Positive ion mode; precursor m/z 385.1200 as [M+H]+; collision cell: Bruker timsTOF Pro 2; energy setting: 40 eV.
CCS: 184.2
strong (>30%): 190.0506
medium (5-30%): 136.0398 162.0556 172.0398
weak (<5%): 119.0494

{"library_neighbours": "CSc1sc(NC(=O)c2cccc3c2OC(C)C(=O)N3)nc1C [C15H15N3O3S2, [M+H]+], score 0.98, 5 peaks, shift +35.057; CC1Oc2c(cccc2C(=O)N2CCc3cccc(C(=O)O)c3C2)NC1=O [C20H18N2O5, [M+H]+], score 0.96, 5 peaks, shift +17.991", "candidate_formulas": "C20H17FN2O5 (+1.5 ppm), C8H20F4N8OS2 (-2.7 ppm), C13H20ClF3N6S (+4.3 ppm), C11H20F4N2O8 (-7.4 ppm), C13H18Cl2N10 (+8.9 ppm); 159 CHNOPSFCl formulas within 10 ppm", "formula": "C20H17FN2O5", "fragments": "172.0398 C10H6NO2+, 136.0398 C7H6NO2+, 119.0494 C8H7O+", "smiles": "C1(C)Oc2c(cccc2C(=O)N2CCc3c(F)ccc(C(=O)O)c3C2)NC1=O"}
